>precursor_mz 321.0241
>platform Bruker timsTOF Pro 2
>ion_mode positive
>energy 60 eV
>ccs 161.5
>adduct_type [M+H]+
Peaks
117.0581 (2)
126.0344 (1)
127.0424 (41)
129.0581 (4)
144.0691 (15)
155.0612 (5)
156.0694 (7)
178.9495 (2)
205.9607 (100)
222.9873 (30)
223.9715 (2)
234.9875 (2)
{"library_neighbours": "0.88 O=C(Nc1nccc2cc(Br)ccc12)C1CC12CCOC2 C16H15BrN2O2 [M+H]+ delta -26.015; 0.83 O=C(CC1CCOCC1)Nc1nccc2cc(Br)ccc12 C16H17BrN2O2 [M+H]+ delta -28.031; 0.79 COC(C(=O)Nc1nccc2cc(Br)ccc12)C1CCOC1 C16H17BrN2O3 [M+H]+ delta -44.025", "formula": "C14H13BrN2O2", "smiles": "O=C(Nc1nccc2cc(Br)ccc12)C1CCOC1"}
